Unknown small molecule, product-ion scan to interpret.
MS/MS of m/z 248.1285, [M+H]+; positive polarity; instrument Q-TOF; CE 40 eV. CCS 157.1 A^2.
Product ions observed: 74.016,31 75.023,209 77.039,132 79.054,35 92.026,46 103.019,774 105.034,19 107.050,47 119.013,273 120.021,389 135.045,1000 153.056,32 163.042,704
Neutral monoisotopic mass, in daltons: 247.1208. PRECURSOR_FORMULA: C14H18NO3+. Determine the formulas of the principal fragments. 135.045 C8H7O2+, 120.021 C7H4O2+, 103.019 C7H3O+. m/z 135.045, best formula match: C8H7O2+. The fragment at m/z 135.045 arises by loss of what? C6H11NO. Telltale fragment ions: 77.039 = phenyl. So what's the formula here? C14H17NO3. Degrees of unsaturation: 7. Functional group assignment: ester, amide, methoxy, benzene ring. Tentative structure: CCN(C(=O)c1ccc(C(=O)OC)cc1)C1CC1.
